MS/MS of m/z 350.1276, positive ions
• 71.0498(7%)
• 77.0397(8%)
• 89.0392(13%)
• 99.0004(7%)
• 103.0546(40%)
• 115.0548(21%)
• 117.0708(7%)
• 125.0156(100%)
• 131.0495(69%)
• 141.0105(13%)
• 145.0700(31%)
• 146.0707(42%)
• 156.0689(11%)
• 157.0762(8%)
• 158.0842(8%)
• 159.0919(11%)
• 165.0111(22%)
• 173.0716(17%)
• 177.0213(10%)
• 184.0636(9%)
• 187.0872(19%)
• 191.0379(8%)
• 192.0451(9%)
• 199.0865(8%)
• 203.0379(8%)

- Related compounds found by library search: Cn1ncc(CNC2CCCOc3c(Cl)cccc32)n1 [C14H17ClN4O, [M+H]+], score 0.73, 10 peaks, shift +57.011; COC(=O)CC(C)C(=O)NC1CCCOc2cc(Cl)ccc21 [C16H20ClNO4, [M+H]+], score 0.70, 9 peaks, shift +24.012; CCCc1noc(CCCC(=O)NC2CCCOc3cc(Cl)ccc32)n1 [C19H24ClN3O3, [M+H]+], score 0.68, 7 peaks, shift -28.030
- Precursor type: [M+H]+
- Molecular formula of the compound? C17H20ClN3O3
- Fragment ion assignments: 187.0872 C11H11N2O+; 173.0716 C10H9N2O+; 165.0111 C9H6ClO+; 146.0707 C8H8N3+; 141.0105 C7H6ClO+; 131.0495 C9H7O+; 125.0156 C7H6Cl+; 115.0548 C9H7+
- Neutral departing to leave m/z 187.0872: C6H10ClNO2
- Which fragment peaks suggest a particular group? 125.0156 = chlorobenzyl
- Tentative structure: COc1ccc(Cl)cc1C1(c2noc(C3OCCC3CN)n2)CC1
- Proposed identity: 1-[(2S,3S)-2-{3-[1-(5-chloro-2-methoxyphenyl)cyclopropyl]-1,2,4-oxadiazol-5-yl}oxolan-3-yl]methanamine
- Instrument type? Bruker timsTOF Pro 2
- Collision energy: 60 eV
- CCS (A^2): 179.2
